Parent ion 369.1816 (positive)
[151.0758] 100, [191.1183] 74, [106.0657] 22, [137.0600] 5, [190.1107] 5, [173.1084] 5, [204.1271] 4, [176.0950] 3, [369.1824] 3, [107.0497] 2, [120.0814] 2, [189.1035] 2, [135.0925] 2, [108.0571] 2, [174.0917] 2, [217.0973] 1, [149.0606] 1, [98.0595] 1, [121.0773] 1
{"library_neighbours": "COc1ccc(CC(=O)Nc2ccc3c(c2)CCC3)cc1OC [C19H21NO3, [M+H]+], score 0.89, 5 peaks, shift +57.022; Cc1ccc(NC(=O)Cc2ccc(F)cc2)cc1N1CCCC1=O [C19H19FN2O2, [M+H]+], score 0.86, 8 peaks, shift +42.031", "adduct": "[M+H]+", "neutral_mass": "368.1736", "formula": "C21H24N2O4", "fragments": "204.1271 C12H16N2O+, 191.1183 C11H15N2O+, 190.1107 C11H14N2O+, 176.0950 C10H12N2O+, 173.1084 C11H13N2+, 151.0758 C9H11O2+, 137.0600 C8H9O2+, 106.0657 C7H8N+", "groups": "amide; lactam; methoxy; benzene ring", "smiles": "COc1ccc(CC(=O)Nc2ccc(N3CCCC3=O)c(C)c2)cc1OC", "name": "2-(3,4-dimethoxyphenyl)-N-[3-methyl-4-(2-oxopyrrolidin-1-yl)phenyl]acetamide", "instrument": "Bruker timsTOF Pro 2", "collision_energy": "40 eV"}
